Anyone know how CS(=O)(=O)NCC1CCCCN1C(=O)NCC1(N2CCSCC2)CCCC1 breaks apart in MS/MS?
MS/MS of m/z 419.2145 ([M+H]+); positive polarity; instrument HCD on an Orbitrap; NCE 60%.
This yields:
44.0493 (0.104) | 56.0492 (0.030) | 76.0212 (0.066) | 79.0540 (0.037) | 81.0696 (0.277) | 84.0805 (0.041) | 98.0961 (0.881) | 104.0526 (0.309) | 115.1228 (0.105) | 141.1020 (0.731) | 193.1006 (1.000) | 219.0799 (0.050)
